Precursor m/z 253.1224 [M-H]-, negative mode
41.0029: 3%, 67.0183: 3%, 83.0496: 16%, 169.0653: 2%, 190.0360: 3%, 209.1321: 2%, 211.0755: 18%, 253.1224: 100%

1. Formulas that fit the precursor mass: C9H22N2O4S (-1.4 ppm), C7H16F2N6O2 (-2.4 ppm), C17H18O2 (-3.9 ppm), C10H23FN2S2 (+4.0 ppm), C8H20FN4O2P (-4.4 ppm); 9 CHNOPSFCl formulas within 5 ppm
2. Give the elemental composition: C17H18O2
3. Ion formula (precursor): C17H17O2-
4. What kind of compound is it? Stilbenes
5. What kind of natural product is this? Shikimates and Phenylpropanoids; Stilbenoids
6. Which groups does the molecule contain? phenol; benzene ring
7. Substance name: Benvitimod
8. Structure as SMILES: CC(C)c1c(O)cc(C=Cc2ccccc2)cc1O
9. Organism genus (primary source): Photorhabdus
10. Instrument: Orbitrap ID-X, MSn scans merged into one pseudo-MS2
11. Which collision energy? stepped or merged NCE 20/40/45/60
